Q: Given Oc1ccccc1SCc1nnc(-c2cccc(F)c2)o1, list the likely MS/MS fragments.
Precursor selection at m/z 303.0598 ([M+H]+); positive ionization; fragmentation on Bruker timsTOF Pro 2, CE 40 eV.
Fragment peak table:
123.025, 100
136.043, 47
178.054, 44
121.045, 41
181.024, 25
95.030, 23
101.039, 19
109.033, 7
122.040, 5
149.045, 5
135.048, 5
75.024, 4
139.022, 4
177.046, 3
137.006, 3
129.045, 3
CCS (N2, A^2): 167.2
